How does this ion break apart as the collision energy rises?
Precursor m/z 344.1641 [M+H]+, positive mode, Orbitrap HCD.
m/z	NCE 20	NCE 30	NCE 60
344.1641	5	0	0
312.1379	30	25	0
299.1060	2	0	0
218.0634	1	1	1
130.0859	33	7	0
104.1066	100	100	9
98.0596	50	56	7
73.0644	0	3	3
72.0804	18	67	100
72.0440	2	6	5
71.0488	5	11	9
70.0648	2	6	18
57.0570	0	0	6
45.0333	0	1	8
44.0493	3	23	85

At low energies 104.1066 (C5H14NO+) dominates the spectrum; 72.0804 (C4H10N+) does so at high energies.
Question: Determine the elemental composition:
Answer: C15H25N3O4S
Question: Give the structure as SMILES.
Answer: COCCCN(C)C(=O)Nc1ccc(S(=O)(=O)N(C)C)c(C)c1
